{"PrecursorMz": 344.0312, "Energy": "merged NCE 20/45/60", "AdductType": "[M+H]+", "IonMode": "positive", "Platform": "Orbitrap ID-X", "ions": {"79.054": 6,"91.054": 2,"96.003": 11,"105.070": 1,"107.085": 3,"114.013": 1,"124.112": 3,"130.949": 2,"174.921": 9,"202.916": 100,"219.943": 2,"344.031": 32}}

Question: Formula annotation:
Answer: C14H18BrNO2S
Question: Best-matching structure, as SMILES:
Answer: Cc1cc(C(=O)N2CCC3(CO)CCCC23)c(Br)s1
